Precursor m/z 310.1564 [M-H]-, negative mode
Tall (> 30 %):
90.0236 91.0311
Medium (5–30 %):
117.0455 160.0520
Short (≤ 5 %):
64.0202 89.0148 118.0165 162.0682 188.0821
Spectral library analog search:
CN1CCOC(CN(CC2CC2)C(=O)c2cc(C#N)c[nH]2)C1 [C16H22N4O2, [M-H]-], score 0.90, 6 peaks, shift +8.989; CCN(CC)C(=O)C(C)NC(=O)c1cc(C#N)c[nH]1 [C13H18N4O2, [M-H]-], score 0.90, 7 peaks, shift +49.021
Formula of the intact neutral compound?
C18H21N3O2
Major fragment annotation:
117.0455 C7H5N2-; 91.0311 C5H3N2-; 90.0236 C5H2N2-
Annotation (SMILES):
CCN(C(=O)c1cc(C#N)c[nH]1)C(C)Cc1ccc(OC)cc1
Instrument:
Bruker timsTOF Pro 2
CE:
60 eV
Collision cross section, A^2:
179.2
